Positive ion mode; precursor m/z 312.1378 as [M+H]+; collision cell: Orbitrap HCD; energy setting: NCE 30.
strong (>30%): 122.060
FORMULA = C14H21N3O3S
GROUPS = methoxy, tertiary amine, sulfonamide, pyridine, piperazine
SMILES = COc1ccc(CN2CCN(S(=O)(=O)C3CC3)CC2)cn1
NAME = 1-(CYCLOPROPANESULFONYL)-4-[(6-METHOXYPYRIDIN-3-YL)METHYL]PIPERAZINE
